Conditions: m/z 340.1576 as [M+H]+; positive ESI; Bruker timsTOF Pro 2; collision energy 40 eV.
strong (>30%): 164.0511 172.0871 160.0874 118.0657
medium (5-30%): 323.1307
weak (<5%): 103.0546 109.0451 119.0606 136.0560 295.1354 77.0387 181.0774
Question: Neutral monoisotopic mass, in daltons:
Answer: 339.1495
Question: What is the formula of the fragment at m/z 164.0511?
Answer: C9H7FNO+
Question: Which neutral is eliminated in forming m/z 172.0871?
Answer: C8H9FN2O
Question: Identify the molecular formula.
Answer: C18H18FN5O
Question: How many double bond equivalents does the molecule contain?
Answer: 12
Question: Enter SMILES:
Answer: Cc1cc(NCc2nnc(-c3ccccc3)n2C)c(C(N)=O)cc1F
